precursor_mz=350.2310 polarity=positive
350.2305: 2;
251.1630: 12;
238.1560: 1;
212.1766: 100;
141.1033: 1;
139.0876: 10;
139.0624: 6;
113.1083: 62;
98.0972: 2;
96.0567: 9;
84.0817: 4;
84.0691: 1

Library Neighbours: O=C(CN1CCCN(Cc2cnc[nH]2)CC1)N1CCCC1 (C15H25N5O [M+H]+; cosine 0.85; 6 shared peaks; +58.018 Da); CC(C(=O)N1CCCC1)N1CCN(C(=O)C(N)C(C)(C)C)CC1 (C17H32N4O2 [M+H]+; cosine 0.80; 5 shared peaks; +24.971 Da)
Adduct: [M+H]+
Formula: C16H27N7O2
Smiles: CC(C(=O)N1CCCC1)N1CCN(C(=O)NCc2ncn(C)n2)CC1
Instrument: Bruker timsTOF Pro 2
Collision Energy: 20/40/60 eV combined
Ccs: 189.7
